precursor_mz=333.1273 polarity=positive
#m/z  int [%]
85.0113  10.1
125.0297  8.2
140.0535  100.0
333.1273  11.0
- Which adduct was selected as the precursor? [M+H]+
- Give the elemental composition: C17H20N2O3S
- Interpreted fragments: 140.0535 C7H10NS+; 125.0297 C6H7NS+
- Assigned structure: C(Cc1ccc(C(=O)O)cc1)C(=O)NC(C)c1csc(CC)n1
- Instrument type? Bruker timsTOF Pro 2
- Collision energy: 20/40/60 eV combined
- CCS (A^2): 170.0
